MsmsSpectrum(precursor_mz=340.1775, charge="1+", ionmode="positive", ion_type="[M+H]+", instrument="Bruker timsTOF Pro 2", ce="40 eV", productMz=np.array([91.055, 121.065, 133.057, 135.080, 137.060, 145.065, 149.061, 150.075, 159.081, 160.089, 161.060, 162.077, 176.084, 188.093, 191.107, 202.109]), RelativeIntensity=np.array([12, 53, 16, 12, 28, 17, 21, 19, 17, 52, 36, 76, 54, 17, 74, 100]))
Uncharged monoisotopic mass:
339.1695
MS2 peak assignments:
202.109 C10H12N5+, 191.107 C12H15O2+, 162.077 C7H8N5+
What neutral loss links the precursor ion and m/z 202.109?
C8H10O2
Which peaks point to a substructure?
91.055 = benzyl/tropylium
Anyone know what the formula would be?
C18H21N5O2
Unsaturation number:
11
Substructures:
methoxy, aniline nitrogen, benzene ring, pyrrolidine, pyrazole, pyrimidine
Propose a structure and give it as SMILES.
n1cnc(N2CCCC2c2cc(OC)ccc2OC)c2cnn(C)c12
